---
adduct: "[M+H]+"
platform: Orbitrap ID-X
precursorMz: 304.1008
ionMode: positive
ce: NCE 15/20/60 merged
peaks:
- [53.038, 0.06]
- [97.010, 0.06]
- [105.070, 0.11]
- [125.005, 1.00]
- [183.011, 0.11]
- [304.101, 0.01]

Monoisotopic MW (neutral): 303.0929. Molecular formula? C16H17NO3S. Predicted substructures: ester, amide, benzene ring, thiophene. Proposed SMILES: Cc1cccc(CNC(=O)COC(=O)c2ccc(C)s2)c1.
